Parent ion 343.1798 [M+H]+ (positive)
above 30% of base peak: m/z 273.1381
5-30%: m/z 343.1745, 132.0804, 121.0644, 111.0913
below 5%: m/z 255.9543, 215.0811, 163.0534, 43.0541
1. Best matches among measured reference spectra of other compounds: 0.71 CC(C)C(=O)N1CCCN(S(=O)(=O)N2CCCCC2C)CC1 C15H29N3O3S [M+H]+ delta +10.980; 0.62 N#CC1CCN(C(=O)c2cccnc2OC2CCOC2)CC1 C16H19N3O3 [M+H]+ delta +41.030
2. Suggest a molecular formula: C15H26N4O3S
3. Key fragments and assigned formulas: 273.1381 C11H21N4O2S+, 163.0534 C5H11N2O2S+, 121.0644 C8H9O+, 111.0913 C6H11N2+
4. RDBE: 5
5. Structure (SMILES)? CCn1cc(S(=O)(=O)N2CCCN(C(=O)C(C)C)CC2)nc1C
6. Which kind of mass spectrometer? Orbitrap ID-X
7. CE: NCE 30
